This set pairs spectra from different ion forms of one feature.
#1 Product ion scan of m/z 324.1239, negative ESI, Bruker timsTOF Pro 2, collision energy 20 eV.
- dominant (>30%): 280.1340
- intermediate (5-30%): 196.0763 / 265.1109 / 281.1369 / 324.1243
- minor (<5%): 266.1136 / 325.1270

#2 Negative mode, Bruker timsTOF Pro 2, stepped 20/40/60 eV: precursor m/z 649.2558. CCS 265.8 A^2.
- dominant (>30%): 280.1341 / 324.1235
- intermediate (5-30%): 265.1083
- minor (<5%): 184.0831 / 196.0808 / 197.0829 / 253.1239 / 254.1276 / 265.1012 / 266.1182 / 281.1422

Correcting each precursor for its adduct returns 325.1312 from 324.1239 as [M-H]-; 325.1315 from 649.2558 as [2M-H]-.
1. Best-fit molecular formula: C19H19NO4
2. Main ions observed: from the [2M-H]- precursor, 324.1235 C19H18NO4-, 280.1341 C18H18NO2-, 266.1182 C17H16NO2-
3. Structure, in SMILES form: c1cc(CNC(=O)C2(C(=O)O)CC2)ccc1-c1ccc(OC)cc1
4. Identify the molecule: 1-[({4'-methoxy-[1,1'-biphenyl]-4-yl}methyl)carbamoyl]cyclopropane-1-carboxylic acid
